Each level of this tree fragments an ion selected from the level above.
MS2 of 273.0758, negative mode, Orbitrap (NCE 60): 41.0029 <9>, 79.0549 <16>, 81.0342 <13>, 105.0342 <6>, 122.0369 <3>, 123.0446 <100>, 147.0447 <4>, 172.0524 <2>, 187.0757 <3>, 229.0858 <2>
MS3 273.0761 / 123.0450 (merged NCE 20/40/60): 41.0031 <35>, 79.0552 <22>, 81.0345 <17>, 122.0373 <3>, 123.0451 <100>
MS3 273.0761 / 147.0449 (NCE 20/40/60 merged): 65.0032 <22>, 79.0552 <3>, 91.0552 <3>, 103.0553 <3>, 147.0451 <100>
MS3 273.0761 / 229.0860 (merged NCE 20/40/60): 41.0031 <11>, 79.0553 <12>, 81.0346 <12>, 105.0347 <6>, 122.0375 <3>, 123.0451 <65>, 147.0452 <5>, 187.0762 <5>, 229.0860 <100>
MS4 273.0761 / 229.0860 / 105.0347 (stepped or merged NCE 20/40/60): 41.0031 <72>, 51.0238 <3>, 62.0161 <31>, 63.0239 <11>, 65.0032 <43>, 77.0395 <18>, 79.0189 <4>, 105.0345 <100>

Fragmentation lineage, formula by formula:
C15H13O5-, minus C8H6O3 gives C7H7O2-
C15H13O5-, minus CO2 gives C14H13O3-, minus C7H8O2 gives C7H5O-
Question: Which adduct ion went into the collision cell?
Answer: [M-H]-
Question: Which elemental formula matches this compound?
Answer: C15H14O5
Question: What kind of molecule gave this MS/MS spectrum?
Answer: Benzene and substituted derivatives / Diphenylethers
Question: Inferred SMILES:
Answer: Cc1cc(O)cc(Oc2cc(C)c(C(=O)O)c(O)c2)c1
Question: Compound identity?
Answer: 10-deoxygerfelin
Question: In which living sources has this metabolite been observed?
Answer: Aspergillus fumigatus
